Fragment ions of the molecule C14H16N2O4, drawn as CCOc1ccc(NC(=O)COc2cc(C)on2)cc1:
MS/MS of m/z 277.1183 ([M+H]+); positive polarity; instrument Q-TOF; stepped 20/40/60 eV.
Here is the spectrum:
# + [<5%]
94.042 [C6H6O+] 132.045 [C8H6NO+] 176.076
# ++ [5-30%]
77.039 [C6H5+] 85.029 94.066 [C6H8N+] 95.050 [C6H7O+] 100.040 [C4H6NO2+] 104.050 [C7H6N+] 107.050 [C7H7O+] 108.046 [C6H6NO+] 147.056 150.092 [C9H12NO+] 175.088 [C10H11N2O+] 277.119 [C14H17N2O4+]
# +++ [>30%]
112.040 [C5H6NO2+] 122.061 [C7H8NO+] 140.035 [C6H6NO3+] 150.056 [C8H8NO2+] 178.087 [C10H12NO2+]
CCS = 165.7
